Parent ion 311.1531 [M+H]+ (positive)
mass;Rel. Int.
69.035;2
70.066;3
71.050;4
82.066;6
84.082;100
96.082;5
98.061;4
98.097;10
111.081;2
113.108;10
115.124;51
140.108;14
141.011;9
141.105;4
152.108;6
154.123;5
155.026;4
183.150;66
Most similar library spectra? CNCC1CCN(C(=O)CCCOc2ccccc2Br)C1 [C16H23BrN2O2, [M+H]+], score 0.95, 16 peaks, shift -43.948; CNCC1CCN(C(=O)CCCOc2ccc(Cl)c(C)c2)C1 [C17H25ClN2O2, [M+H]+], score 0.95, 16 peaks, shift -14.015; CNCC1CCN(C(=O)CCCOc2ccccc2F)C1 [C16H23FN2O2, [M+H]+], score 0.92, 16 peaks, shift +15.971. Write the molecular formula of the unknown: C16H23ClN2O2. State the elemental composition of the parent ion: C16H24ClN2O2+. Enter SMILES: c1(Cl)ccccc1OCCCC(=O)N1CCC(CNC)C1. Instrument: Bruker timsTOF Pro 2. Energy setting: 40 eV. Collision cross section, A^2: 163.6.
